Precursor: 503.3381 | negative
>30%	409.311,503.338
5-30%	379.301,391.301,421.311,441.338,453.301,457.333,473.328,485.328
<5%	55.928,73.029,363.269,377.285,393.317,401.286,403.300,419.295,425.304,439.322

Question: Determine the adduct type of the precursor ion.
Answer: [M-H]-
Question: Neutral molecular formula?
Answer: C30H48O6
Question: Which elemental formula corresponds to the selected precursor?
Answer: C30H47O6-
Question: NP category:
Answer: Terpenoids / Triterpenoids / Oleanane triterpenoids
Question: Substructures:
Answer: carboxylic acid; alcohol
Question: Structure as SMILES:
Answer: C1(O)CC2(C)C(CCC3(C)C2CC=C2C4C(O)C(C)(C)CCC4(C(=O)O)CCC23C)C(C)(CO)C1O
Question: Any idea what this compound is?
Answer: arjungenin
Question: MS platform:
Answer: Orbitrap ID-X, MSn scans merged into one pseudo-MS2
Question: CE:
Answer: stepped or merged NCE 20/40/45/60
